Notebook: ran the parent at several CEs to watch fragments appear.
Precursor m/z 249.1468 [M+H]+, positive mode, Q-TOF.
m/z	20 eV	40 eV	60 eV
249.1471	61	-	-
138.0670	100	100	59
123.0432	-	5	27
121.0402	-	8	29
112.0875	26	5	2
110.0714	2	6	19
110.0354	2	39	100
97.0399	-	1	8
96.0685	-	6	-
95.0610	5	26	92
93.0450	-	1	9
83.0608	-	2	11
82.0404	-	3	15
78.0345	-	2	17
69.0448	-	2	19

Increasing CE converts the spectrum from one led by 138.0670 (C6H8N3O+) to one led by 110.0354 (C4H4N3O+).
1. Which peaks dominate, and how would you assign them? 138.0670 C6H8N3O+, 121.0402 C6H5N2O+, 112.0875 C5H10N3+, 110.0714 C5H8N3+, 110.0354 C4H4N3O+, 95.0610 C5H7N2+, 83.0608 C4H7N2+, 82.0404 C3H4N3+
2. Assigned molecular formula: C11H16N6O
3. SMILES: CCn1cc(NC(=O)Nc2c(C)n[nH]c2C)cn1
4. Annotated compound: 1-(3,5-dimethyl-1H-pyrazol-4-yl)-3-(1-ethyl-1H-pyrazol-4-yl)urea
